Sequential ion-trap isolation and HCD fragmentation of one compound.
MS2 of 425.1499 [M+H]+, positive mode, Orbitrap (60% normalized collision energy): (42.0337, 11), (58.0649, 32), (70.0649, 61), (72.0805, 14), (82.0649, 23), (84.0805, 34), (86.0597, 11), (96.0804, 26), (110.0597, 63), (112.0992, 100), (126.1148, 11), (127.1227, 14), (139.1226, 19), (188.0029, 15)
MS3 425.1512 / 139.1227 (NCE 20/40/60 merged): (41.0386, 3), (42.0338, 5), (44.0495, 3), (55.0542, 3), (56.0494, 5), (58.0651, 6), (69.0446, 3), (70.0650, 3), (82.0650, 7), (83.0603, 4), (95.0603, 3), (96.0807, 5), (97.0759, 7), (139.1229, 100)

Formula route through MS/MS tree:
C20H27Cl2N4O2+, minus C12H12Cl2N2O2 gives C8H15N2+
1. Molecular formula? C20H26Cl2N4O2
2. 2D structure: Cc1nc(CN2CCCN(C(C)C(=O)Nc3cccc(Cl)c3Cl)CC2)oc1C
